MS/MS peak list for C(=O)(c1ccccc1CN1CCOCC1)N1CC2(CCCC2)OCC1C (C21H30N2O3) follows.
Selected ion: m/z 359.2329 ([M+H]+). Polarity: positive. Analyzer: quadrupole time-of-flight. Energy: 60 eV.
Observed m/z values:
91.0548 999 C7H7+
116.0502 234 C8H6N+
119.0496 829 C8H7O+
132.0452 274 C8H6NO+
134.0607 673 C8H8NO+
146.0607 375 C9H8NO+
160.0764 158 C10H10NO+
204.1026 189 C12H14NO2+
